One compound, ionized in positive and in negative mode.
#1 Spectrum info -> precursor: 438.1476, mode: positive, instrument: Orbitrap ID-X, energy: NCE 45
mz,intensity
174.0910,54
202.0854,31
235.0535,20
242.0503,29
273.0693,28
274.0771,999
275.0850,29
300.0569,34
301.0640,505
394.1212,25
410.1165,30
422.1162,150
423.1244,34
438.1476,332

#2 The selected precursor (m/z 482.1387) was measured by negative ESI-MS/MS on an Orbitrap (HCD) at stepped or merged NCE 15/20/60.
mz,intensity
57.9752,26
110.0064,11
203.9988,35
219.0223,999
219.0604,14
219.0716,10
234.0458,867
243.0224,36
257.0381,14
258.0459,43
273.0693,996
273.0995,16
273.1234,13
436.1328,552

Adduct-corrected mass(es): 437.1403 from 438.1476 as [M+H]+; 437.1405 from 482.1387 as [M+HCOO]-.
Question: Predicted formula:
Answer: C23H23N3O4S
Question: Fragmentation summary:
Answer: from the [M+H]+ precursor, 423.1244 C22H21N3O4S+; 422.1162 C22H20N3O4S+; 410.1165 C21H20N3O4S+; 301.0640 C15H13N2O3S+; 274.0771 C14H14N2O2S+
Question: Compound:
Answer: 2-[6-(3,4-DIMETHOXYPHENYL)IMIDAZO[2,1-B][1,3]THIAZOL-3-YL]-N-(2-ETHOXYPHENYL)ACETAMIDE
Question: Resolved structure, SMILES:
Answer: CCOc1ccccc1NC(=O)Cc1csc2nc(-c3ccc(OC)c(OC)c3)cn12
